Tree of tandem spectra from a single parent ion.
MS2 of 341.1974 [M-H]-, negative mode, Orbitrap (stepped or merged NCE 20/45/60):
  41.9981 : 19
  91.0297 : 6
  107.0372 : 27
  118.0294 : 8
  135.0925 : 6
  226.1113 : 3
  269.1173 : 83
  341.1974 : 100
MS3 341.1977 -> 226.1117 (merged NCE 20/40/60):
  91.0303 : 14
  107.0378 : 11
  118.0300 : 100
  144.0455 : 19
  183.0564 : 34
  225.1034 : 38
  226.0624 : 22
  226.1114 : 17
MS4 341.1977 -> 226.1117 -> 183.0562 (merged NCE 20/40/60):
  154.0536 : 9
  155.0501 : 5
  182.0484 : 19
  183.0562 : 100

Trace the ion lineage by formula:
C19H25N4O2- -(C5H11N2O)-> C14H14N2O- -(C3H7)-> C11H7N2O-
{"formula": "C19H26N4O2", "smiles": "CN(C)CCOc1ccc(NC(=O)c2n[nH]c3c2CCCCC3)cc1"}
